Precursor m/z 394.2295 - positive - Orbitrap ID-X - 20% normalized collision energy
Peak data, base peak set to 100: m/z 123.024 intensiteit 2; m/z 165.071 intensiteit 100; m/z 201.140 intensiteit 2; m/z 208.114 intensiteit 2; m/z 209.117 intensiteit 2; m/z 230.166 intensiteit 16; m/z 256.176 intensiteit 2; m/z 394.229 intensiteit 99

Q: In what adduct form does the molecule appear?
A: [M+H]+
Q: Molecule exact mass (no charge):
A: 393.2216
Q: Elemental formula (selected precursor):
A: C24H29FN3O+
Q: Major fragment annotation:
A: 230.166 C14H20N3+; 165.071 C10H10FO+
Q: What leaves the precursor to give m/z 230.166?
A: C10H9FO
Q: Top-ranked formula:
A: C24H28FN3O
Q: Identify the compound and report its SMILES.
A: CN1CCN2c3c(cccc31)C1CN(CCCC(=O)c3ccc(F)cc3)CCC12
Q: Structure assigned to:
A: lumateperone
